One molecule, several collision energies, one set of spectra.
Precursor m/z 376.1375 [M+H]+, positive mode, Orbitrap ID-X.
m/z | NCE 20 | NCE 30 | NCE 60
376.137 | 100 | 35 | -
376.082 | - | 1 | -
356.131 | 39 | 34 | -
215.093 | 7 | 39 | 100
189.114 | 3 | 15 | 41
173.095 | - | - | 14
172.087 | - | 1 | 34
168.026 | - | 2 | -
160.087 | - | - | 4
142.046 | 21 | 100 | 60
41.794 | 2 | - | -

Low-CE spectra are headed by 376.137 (C18H17F3N5O+); high-CE spectra are headed by 215.093 (C11H11N4O+).
FORMULA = C18H16F3N5O
SMILES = Cn1nc(-c2cccnc2)cc1CNC(=O)Nc1ccc(C(F)(F)F)cc1
